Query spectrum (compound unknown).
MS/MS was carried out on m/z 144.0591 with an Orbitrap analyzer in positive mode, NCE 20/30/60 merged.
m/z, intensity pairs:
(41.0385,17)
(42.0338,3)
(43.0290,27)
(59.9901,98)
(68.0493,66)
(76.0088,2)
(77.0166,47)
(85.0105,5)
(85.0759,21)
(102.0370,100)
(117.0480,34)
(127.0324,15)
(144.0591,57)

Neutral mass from [M+H]+: 144.0591 - 1.0073 = 143.0518 Da.
No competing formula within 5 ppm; C5H9N3S fits at +0.7 ppm with RDBE 3.
Taking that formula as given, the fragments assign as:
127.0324 C5H7N2S+, loss of ammonia (H3N)
117.0480 C4H9N2S+, loss of hydrogen cyanide (CHN)
102.0370 C4H8NS+, loss of CH2N2
85.0105 C4H5S+, loss of CH5N3
77.0166 CH5N2S+, loss of C4H5N
68.0493 C4H6N+, loss of CH4N2S
59.9901 CH2NS+, loss of C4H8N2
43.0290 CH3N2+, loss of C4H7NS
41.0385 C3H5+, loss of C2H5N3S
The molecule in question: Kevetrin (C5H9N3S), SMILES N#CCCCSC(=N)N.
